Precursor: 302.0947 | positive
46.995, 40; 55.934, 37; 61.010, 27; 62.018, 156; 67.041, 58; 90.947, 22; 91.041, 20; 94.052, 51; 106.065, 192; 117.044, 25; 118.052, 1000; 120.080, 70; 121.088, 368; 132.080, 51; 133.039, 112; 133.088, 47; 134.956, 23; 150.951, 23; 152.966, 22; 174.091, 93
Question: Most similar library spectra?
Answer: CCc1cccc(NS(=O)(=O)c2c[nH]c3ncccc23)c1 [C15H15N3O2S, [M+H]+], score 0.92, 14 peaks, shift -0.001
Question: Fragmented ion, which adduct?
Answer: [M+H]+
Question: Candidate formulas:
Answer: C15H15N3O2S (-3.6 ppm), C9H20ClN3O4S (+3.7 ppm), C7H17ClFN7OS (-4.5 ppm); 21 CHNOPSFCl formulas within 5 ppm
Question: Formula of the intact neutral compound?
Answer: C15H15N3O2S
Question: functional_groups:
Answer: aniline nitrogen, sulfonamide, benzene ring, pyridine
Question: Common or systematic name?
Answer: N-(2,5-dimethylphenyl)-1H-pyrrolo[2,3-b]pyridine-3-sulfonamide
Question: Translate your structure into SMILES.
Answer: Cc1ccc(C)c(NS(=O)(=O)c2c[nH]c3ncccc23)c1
Question: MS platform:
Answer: Orbitrap ID-X
Question: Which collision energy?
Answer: 60% (normalized)
